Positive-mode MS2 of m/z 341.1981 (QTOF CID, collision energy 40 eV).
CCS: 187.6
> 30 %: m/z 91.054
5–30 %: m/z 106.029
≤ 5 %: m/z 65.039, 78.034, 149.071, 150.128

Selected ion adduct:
[M+H]+
Formulas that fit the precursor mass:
C16H33FO2S2 (+0.7 ppm), C19H24N4O2 (+2.6 ppm), C18H29ClN2O2 (-2.7 ppm), C11H29ClN8S (-4.8 ppm), C24H24N2 (-9.2 ppm); 37 CHNOPSFCl formulas within 10 ppm
Elemental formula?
C19H24N4O2
PRECURSOR_FORMULA:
C19H25N4O2+
Which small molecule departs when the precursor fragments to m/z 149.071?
C11H16N2O
Resolved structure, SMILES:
CC(C)N(Cc1ccccc1)C(=O)NCCNC(=O)c1cccnc1
